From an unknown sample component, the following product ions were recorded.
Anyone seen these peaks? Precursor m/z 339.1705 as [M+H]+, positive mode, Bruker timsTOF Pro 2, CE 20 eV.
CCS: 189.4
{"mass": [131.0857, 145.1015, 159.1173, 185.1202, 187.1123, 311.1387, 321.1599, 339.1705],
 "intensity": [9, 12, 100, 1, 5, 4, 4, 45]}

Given [M+H]+, one obtains M = 339.1705 - 1.0073 = 338.1632 Da.
45 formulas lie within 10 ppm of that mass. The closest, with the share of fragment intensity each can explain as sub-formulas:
C20H22N2O3 +0.5 ppm, 100%
C15H23ClN6O +3.1 ppm, 100%
C14H23N6O2P +3.6 ppm, 100%
Candidate C20H22N2O3 preferred (+0.5 ppm, RDBE 11); candidates such as C15H23ClN6O achieve the same coverage only with more heteroatom kinds.
Here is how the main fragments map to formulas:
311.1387 C18H19N2O3+, loss of ethylene (C2H4)
187.1123 C13H15O+, loss of C7H8N2O2
159.1173 C12H15+, loss of C8H8N2O3
145.1015 C11H13+, loss of C9H10N2O3
131.0857 C10H11+, loss of C10H12N2O3
Annotation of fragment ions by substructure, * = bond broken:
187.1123 *C(=O)C1(c2cc(C)cc(C)c2)CCC1
159.1173 *C1(c2cc(C)cc(C)c2)CCC1
Record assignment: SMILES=Cc1cc(C)cc(C2(C(=O)NCc3ccc([N+](=O)[O-])cc3)CCC2)c1; formula=C20H22N2O3
